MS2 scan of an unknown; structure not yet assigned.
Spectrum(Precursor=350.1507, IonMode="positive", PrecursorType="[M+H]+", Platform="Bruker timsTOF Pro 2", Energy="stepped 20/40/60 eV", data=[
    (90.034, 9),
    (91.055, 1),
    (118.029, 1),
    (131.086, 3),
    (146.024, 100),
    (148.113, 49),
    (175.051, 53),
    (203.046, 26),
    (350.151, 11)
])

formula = C20H19N3O3
smiles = CC1Cc2ccccc2CN1C(=O)Cn1c(=O)[nH]c2ccccc2c1=O
